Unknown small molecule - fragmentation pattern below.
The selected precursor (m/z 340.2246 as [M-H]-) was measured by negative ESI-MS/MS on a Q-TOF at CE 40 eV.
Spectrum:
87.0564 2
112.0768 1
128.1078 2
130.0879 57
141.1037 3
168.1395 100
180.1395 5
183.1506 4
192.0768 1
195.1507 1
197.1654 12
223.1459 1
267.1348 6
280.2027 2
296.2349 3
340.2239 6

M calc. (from [M-H]-): 340.2246 + 1.0073 = 341.2319 Da
At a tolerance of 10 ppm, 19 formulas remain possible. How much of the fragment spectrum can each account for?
C17H31N3O4 +1.2 ppm, 99%
C11H32N7O3P +4.3 ppm, 97%
C10H28FN9O3 +5.8 ppm, 99%
C13H27N9O2 +9.1 ppm, 96%
Tied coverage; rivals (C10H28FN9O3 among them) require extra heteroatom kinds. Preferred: C17H31N3O4, +1.2 ppm, RDBE 4.
Fragment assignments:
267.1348 C13H19N2O4-, loss of diethylamine (C4H11N)
197.1654 C11H21N2O-, loss of C6H9NO3
180.1395 C11H18NO-, loss of C6H12N2O3
168.1395 C10H18NO-, loss of C7H12N2O3
130.0879 C6H12NO2-, loss of C11H18N2O2
Formula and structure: C17H31N3O4; O=C(NC(C(=O)O)C(C)(C)C)C1CCCN(C(=O)N(CC)CC)C1
